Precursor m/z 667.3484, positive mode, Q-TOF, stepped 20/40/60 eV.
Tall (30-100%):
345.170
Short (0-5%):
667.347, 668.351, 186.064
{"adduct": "[2M+Na]+", "formula": "C19H22N4O", "groups": "urea; benzene ring; pyrazole", "smiles": "O=C(NC1CCCc2cn[nH]c21)N1CCC=C(c2ccccc2)C1"}
